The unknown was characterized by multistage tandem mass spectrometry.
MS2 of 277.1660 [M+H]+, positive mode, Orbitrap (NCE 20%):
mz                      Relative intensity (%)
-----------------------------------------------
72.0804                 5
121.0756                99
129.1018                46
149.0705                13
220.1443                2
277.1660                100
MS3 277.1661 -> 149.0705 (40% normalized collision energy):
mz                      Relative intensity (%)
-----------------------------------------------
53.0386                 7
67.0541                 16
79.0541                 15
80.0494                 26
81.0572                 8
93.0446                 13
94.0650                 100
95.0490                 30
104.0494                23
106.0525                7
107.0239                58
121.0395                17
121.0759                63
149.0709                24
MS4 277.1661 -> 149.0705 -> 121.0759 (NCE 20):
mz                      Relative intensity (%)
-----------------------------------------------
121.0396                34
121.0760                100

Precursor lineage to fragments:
C14H21N4O2+ -(C6H12N2O)-> C8H9N2O+ -(CO)-> C7H9N2+
{"formula": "C14H20N4O2", "smiles": "C1Cc2[nH]ncc2C(C(=O)N2CC(=O)N(C)C(C)C2)C1"}
